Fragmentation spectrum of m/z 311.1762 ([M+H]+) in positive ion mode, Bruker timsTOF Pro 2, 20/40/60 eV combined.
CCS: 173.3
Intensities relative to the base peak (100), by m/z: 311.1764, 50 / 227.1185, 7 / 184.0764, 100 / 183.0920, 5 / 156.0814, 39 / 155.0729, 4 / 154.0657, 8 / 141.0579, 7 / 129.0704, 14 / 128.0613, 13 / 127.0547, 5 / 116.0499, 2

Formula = C19H22N2O2
Smiles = c12nccc(C)c1cc(C)cc2C(=O)N1CCOCC2(CC2)C1
